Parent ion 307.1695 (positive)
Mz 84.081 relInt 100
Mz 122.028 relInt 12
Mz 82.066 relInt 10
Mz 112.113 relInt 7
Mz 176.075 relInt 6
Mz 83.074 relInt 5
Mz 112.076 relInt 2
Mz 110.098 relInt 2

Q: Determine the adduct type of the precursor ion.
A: [M+H]+
Q: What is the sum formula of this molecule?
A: C13H26N2O4S
Q: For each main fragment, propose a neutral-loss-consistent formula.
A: 122.028 C3H8NO2S+, 84.081 C5H10N+, 82.066 C5H8N+
Q: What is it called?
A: 1-(ethanesulfonyl)-N-(4-hydroxy-2-methylbutan-2-yl)piperidine-3-carboxamide
Q: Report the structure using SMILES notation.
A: CCS(=O)(=O)N1CCCC(C(=O)NC(C)(C)CCO)C1
Q: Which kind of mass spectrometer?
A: Bruker timsTOF Pro 2
Q: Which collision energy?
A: 60 eV
Q: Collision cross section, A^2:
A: 166.6
